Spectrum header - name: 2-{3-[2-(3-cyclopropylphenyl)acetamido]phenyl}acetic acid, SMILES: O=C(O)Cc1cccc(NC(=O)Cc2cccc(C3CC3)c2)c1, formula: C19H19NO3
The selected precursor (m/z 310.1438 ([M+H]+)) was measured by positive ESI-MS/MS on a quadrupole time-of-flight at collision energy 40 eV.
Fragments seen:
(132.083;0.39),(131.086;0.69),(129.070;1.00),(128.062;0.26),(108.081;0.68),(106.066;0.61),(93.058;0.19),(91.055;0.28)
